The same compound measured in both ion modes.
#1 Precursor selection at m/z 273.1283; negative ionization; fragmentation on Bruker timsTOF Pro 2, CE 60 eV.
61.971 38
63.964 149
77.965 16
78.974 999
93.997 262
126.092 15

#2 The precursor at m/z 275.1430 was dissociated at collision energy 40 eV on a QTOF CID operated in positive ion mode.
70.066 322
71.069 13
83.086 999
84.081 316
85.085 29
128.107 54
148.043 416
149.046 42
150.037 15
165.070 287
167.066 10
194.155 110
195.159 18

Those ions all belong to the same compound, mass 274.1356 from 273.1283 as [M-H]-, 274.1357 from 275.1430 as [M+H]+.
Q: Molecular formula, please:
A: C12H22N2O3S
Q: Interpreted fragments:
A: from the [M+H]+ precursor, 165.070 C5H13N2O2S+; 148.043 C5H10NO2S+; 84.081 C5H10N+; 83.086 C6H11+; 70.066 C4H8N+
Q: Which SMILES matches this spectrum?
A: NS(=O)(=O)CC1CCCN1C(=O)C1CCCCC1
Q: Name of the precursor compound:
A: (1-cyclohexanecarbonylpyrrolidin-2-yl)methanesulfonamide
